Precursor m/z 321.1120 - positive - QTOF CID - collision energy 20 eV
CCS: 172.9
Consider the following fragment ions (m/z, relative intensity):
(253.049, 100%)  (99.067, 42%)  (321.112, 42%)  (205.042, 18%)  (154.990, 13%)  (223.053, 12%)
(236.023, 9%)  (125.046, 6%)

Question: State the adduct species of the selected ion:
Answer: [M+H]+
Question: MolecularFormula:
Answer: C15H17ClN4O2
Question: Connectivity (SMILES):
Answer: Cn1cnnc1NC(=O)c1cc(Cl)ccc1OC1CCCC1
